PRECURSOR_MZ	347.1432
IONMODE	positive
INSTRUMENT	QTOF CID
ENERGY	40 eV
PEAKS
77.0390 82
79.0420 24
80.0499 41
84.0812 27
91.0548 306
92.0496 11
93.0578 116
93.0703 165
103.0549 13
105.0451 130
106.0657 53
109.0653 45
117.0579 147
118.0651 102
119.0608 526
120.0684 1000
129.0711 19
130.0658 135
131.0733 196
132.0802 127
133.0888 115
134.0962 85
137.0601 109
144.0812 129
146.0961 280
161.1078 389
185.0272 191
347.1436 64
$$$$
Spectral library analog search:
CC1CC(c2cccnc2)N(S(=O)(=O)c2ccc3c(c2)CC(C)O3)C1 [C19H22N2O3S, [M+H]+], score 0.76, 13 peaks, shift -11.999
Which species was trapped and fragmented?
[M+H]+
Determine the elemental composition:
C18H22N2O3S
Give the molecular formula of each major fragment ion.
161.1078 C10H13N2+, 146.0961 C10H12N+, 120.0684 C7H8N2+, 119.0608 C7H7N2+, 91.0548 C7H7+
Total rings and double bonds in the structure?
9
Structure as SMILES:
COc1ccc(C)cc1S(=O)(=O)N1CC(C)CC1c1cccnc1
